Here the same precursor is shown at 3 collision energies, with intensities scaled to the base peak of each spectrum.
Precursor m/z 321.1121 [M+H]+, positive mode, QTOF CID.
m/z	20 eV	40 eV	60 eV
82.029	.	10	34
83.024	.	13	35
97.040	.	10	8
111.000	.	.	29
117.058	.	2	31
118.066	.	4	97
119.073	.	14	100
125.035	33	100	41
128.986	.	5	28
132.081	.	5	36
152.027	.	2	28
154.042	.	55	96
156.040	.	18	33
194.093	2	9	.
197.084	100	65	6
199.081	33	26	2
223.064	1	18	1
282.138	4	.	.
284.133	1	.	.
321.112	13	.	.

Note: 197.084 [C10H14ClN2+] is the top peak at low CE, replaced by 119.073 [C8H9N+] once the energy is high.
FORMULA: C15H17ClN4O2
SMILES: Cc1nnc(CC(=O)N2CCN(c3cccc(Cl)c3)CC2)o1
